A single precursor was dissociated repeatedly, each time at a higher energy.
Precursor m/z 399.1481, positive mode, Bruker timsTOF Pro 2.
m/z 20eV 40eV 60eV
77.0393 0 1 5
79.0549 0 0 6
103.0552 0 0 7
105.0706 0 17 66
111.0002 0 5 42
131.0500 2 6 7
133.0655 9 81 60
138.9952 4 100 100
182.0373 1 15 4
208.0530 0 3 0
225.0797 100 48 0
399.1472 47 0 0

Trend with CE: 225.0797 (C11H14ClN2O+) dominant early, 138.9952 (C7H4ClO+) dominant late.
Question: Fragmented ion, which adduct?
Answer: [M+H]+
Question: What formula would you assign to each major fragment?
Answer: 225.0797 C11H14ClN2O+, 182.0373 C9H9ClNO+, 138.9952 C7H4ClO+, 133.0655 C9H9O+, 111.0002 C6H4Cl+, 105.0706 C8H9+
Question: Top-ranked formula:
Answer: C22H23ClN2O3
Question: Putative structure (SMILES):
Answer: O=C(CC1CCOc2ccccc21)N1CCN(C(=O)c2cccc(Cl)c2)CC1
